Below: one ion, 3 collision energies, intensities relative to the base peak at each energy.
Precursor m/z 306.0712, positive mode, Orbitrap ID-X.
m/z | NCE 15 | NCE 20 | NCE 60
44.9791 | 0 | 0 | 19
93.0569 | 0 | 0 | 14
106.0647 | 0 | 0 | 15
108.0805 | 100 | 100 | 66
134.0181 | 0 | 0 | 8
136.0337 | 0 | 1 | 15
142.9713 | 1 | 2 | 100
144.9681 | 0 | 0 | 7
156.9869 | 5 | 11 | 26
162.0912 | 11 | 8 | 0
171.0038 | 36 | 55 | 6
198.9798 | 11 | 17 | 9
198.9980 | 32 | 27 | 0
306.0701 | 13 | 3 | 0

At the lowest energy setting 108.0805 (C7H10N+) is the base peak; at the highest, 142.9713 (C6H4ClS+) is.
Adduct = [M+H]+
Fragments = 198.9980 C9H8ClOS+, 171.0038 C8H8ClS+, 162.0912 C10H12NO+, 156.9869 C7H6ClS+, 142.9713 C6H4ClS+, 136.0337 C8H8S+, 108.0805 C7H10N+, 106.0647 C7H8N+
Formula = C16H16ClNOS
Smiles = Cc1ccc(NC(=O)CCSc2ccc(Cl)cc2)cc1
